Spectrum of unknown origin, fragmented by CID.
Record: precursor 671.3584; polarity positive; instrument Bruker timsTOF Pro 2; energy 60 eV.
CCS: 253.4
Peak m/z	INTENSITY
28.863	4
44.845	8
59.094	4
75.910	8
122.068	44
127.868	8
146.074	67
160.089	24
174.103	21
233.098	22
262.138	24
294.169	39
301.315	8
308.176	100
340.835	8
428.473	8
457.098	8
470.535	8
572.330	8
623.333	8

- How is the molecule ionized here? [2M+H]+
- Calculated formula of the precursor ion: C38H43N10O2+
- Neutral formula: C19H21N5O
- What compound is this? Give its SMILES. Cc1ccc(-n2nnnc2N2CCOC(C)(c3ccccc3)C2)cc1
